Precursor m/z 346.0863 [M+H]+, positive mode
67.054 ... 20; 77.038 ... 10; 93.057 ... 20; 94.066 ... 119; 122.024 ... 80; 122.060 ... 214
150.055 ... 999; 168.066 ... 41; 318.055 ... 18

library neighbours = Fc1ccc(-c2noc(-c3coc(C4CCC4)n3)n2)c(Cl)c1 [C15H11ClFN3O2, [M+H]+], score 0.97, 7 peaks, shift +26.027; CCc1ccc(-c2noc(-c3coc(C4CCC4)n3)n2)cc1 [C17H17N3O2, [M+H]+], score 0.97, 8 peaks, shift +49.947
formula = C16H15N3O4S
fragments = 122.060 C7H8NO+, 94.066 C6H8N+
smiles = CS(=O)(=O)c1ccc(-c2noc(-c3coc(C4CCC4)n3)n2)cc1
instrument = Bruker timsTOF Pro 2
collision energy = 40 eV
ccs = 192.1
